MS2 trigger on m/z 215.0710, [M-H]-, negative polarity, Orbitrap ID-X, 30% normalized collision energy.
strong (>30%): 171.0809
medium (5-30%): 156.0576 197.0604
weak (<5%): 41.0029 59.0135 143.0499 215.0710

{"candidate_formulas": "C13H12O3 (-1.7 ppm), C8H13ClN4O (+2.3 ppm), C5H14ClFN4O2 (-3.0 ppm), C8H12F4O2 (+4.3 ppm), C6H12N6OS (-4.9 ppm); 7 CHNOPSFCl formulas within 5 ppm", "formula": "C13H12O3", "smiles": "c1cc2ccccc2c(O)c1CCC(=O)O"}
